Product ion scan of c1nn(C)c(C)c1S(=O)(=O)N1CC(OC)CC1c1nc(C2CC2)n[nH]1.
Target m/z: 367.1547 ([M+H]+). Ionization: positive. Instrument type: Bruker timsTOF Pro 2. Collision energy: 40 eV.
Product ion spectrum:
159.0230/999; 160.0878/380; 143.0280/275; 175.0988/225; 158.0720/184; 136.0877/161; 159.0794/108; 110.0719/107; 97.0769/63; 133.0672/61; 271.0871/60; 111.0562/57; 119.0610/49; 148.0880/40; 95.0611/33; 258.0916/31
